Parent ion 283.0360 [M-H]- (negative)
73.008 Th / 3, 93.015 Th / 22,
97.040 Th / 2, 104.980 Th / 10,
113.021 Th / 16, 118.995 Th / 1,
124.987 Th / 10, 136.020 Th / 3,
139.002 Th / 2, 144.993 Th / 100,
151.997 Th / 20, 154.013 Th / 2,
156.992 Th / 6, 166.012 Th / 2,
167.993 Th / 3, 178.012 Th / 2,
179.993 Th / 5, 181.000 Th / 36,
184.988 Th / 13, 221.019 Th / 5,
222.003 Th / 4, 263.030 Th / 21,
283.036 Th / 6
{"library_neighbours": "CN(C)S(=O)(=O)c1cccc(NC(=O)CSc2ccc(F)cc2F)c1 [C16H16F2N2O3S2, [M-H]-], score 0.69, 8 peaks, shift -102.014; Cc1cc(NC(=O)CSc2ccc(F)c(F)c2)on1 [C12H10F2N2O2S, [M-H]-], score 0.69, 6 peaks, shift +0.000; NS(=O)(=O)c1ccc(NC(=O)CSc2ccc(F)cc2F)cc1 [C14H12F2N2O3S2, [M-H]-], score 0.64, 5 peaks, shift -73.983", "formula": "C12H10F2N2O2S", "fragments": "263.030 C12H8FN2O2S-; 184.988 C8H3F2OS-; 181.000 C8H4FNOS-; 151.997 C7H3FNS-; 144.993 C6H3F2S-; 124.987 C6H2FS-; 113.021 C6H3F2-; 93.015 C6H2F-", "neutral_losses": "FH (hydrogen fluoride) to 263.030", "smiles": "Cc1cc(NC(=O)CSc2ccc(F)cc2F)on1", "instrument": "Bruker timsTOF Pro 2", "collision_energy": "20/40/60 eV combined", "ccs": "160.9"}
